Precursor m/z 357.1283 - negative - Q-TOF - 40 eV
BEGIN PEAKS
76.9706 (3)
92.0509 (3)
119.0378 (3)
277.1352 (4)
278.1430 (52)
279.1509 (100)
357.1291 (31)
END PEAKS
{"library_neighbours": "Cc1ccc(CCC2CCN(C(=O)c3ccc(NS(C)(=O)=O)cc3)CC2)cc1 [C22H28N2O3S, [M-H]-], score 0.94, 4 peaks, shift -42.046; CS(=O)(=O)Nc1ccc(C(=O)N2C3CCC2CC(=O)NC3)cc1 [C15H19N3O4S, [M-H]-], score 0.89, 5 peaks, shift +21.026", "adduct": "[M-H]-", "formula": "C19H22N2O3S", "precursor_ion": "C19H21N2O3S-", "fragments": "279.1509 C18H19N2O-; 278.1430 C18H18N2O-; 277.1352 C18H17N2O-; 119.0378 C7H5NO-", "smiles": "CC1C(c2ccccc2)CCN1C(=O)c1ccc(NS(C)(=O)=O)cc1"}
